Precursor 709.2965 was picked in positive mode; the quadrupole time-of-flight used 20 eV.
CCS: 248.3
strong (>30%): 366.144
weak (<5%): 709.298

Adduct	[2M+Na]+
Formula	C18H21N3O4
